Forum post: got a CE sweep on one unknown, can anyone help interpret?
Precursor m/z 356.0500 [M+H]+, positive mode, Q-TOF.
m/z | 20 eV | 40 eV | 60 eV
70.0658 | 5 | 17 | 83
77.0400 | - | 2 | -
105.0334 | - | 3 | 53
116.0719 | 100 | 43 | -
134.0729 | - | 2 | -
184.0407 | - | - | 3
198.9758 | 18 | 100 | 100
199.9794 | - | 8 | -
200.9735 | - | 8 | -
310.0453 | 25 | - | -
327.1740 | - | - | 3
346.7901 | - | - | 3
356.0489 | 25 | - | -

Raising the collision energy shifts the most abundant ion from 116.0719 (C5H10NO2+) to 198.9758 (C8H8BrO+).
FRAGMENTS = 310.0453 C14H17BrNO2+; 198.9758 C8H8BrO+; 116.0719 C5H10NO2+; 105.0334 C7H5O+; 70.0658 C4H8N+
FORMULA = C15H18BrNO4
NAME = 1-[3-(3-bromo-4-methoxyphenyl)propanoyl]pyrrolidine-2-carboxylic acid
SMILES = COc1ccc(CCC(=O)N2CCCC2C(=O)O)cc1Br
